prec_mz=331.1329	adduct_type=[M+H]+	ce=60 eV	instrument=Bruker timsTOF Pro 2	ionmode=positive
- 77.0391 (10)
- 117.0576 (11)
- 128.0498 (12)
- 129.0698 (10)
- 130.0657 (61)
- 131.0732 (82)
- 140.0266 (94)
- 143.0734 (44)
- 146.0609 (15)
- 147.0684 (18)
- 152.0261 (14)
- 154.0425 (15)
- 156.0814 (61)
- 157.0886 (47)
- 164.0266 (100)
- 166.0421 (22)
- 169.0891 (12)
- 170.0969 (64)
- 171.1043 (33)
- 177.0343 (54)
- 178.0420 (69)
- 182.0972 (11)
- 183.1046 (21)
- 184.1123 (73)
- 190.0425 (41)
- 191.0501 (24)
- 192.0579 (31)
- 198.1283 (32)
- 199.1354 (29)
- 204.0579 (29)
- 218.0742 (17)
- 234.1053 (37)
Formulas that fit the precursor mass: C14H28ClFOS2 (+0.6 ppm), C20H20F2S (+0.7 ppm), C17H19ClN4O (+2.7 ppm), C17H27ClS2 (+4.1 ppm), C14H23ClN4OS (-7.5 ppm); 63 CHNOPSFCl formulas within 10 ppm
Deduce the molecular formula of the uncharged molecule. C17H19ClN4O
Structure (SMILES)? CC(C(=O)N1CC2(CCCC2)c2cccc(Cl)c21)n1cncn1
